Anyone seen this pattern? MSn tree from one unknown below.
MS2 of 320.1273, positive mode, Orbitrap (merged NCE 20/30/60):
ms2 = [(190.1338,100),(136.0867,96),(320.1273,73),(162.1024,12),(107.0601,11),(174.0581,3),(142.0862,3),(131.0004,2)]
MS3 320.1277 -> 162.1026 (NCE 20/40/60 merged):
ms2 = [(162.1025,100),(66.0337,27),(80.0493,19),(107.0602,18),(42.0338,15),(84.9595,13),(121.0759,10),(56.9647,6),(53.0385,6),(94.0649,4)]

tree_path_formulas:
C15H19ClN5O+ -(C6H7ClN2O)-> C9H12N3+
Adduct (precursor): [M+H]+. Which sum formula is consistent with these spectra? C15H18ClN5O. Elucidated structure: Cc1cc(N2CCC(Oc3ncc(Cl)cn3)CC2)nc(C)n1.
